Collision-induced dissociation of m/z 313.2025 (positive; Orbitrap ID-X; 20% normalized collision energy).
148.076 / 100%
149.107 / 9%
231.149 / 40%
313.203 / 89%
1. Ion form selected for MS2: [M+H]+
2. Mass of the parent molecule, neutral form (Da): 312.1950
3. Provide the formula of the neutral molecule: C18H24N4O
4. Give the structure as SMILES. CN(C)c1cccc(C(=O)N2CCCCC2c2ccnn2C)c1
